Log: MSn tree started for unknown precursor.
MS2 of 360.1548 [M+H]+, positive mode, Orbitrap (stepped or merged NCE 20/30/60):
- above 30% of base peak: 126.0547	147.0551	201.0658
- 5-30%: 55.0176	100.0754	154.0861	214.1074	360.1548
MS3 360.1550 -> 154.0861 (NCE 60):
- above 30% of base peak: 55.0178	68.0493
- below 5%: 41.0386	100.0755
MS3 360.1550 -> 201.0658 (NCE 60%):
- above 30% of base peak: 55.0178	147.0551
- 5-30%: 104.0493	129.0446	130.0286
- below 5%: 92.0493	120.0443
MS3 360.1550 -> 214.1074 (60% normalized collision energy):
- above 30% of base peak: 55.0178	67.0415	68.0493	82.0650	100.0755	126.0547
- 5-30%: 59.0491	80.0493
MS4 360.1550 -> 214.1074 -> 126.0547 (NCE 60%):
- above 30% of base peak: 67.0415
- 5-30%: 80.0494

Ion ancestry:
C18H22N3O5+ -(C10H10N2O3)-> C8H12NO2+
C18H22N3O5+ -(C7H13NO3)-> C11H9N2O2+
C18H22N3O5+ -(C8H6N2O)-> C10H16NO4+ -(C4H8O2)-> C6H8NO2+
FORMULA	C18H21N3O5
SMILES	COC(=O)C1CC(OC)CN1C(=O)CCn1cnc2ccccc2c1=O
